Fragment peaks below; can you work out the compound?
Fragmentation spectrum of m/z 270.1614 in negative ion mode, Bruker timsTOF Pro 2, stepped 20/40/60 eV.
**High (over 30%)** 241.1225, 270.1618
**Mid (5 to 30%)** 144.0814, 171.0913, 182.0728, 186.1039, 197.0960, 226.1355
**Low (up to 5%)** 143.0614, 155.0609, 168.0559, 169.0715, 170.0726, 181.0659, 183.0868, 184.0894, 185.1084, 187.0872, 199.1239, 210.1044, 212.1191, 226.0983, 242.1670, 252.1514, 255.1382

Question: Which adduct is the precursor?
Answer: [M-H]-
Question: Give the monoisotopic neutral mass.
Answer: 271.1685
Question: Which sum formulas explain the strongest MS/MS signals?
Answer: 241.1225 C14H15N3O-, 226.1355 C14H16N3-, 210.1044 C13H12N3-, 186.1039 C11H12N3-, 184.0894 C11H10N3-, 182.0728 C11H8N3-, 171.0913 C11H11N2-, 170.0726 C10H8N3-
Question: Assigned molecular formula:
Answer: C16H21N3O
Question: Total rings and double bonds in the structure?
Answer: 8
Question: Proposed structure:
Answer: C1(Nc2ncnc3ccc(C(C)C)cc23)(C(C)O)CC1
Question: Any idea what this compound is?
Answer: 1-(1-{[6-(propan-2-yl)quinazolin-4-yl]amino}cyclopropyl)ethan-1-ol
